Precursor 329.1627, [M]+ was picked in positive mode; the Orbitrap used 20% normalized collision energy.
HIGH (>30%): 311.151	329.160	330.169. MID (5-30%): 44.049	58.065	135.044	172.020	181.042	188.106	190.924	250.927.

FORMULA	C19H23NO4
